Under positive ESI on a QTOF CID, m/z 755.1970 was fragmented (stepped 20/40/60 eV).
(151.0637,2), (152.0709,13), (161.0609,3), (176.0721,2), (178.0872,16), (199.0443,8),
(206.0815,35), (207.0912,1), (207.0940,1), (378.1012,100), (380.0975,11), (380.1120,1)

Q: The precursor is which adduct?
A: [2M+H]+
Q: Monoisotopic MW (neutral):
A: 377.0933
Q: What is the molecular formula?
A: C18H19NO6S
Q: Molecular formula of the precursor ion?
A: C36H39N2O12S2+
Q: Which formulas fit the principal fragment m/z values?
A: 378.1012 C18H20NO6S+, 206.0815 C11H12NO3+, 178.0872 C10H12NO2+, 161.0609 C10H9O2+, 152.0709 C8H10NO2+
Q: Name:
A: N-(2,3-dihydro-1,4-benzodioxin-6-yl)-2-(4-methanesulfonylphenoxy)propanamide
Q: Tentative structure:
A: CC(Oc1ccc(S(C)(=O)=O)cc1)C(=O)Nc1ccc2c(c1)OCCO2
